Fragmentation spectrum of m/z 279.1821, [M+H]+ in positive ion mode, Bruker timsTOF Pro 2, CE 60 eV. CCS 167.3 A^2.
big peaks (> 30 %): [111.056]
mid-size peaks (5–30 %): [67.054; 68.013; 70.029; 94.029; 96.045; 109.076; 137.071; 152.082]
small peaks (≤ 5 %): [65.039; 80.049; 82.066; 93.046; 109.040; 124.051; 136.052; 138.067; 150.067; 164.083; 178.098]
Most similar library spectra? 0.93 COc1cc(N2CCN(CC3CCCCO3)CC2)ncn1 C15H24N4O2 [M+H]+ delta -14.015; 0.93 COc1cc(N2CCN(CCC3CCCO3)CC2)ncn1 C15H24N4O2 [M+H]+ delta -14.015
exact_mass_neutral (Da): 278.1743
Which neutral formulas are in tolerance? C14H22N4O2 (+2.0 ppm), C11H23FN4O3 (-2.1 ppm), C13H27ClN2O2 (-4.6 ppm), C9H23ClN8 (+5.0 ppm); 7 CHNOPSFCl formulas within 10 ppm
Chemical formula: C14H22N4O2
Write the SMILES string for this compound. COc1cc(N2CCN(C3CCCC3O)CC2)ncn1
